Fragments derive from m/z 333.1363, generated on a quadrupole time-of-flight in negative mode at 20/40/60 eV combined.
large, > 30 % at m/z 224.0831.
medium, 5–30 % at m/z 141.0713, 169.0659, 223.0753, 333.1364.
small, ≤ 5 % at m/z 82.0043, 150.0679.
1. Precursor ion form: [M-H]-
2. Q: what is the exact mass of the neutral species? 334.1430
3. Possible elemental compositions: C19H18N4O2 (+1.8 ppm), C13H25F3O4S (+3.0 ppm), C16H28ClO3P (-8.6 ppm); 58 CHNOPSFCl formulas within 10 ppm
4. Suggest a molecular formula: C19H18N4O2
5. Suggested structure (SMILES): Cc1noc(C)c1CNc1nnc(Cc2ccc3ccccc3c2)o1
